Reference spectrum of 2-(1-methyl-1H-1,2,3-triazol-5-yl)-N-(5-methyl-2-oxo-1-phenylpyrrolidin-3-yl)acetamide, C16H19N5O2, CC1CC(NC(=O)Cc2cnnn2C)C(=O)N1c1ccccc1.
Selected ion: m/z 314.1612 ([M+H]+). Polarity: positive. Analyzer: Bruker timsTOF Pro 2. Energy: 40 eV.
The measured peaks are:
95.061 (4), 96.045 (15), 113.071 (4), 118.066 (17), 120.081 (91), 124.051 (100), 131.074 (5), 132.045 (4), 139.087 (31), 146.097 (15), 151.087 (7), 174.092 (48)
Collision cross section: 177.9
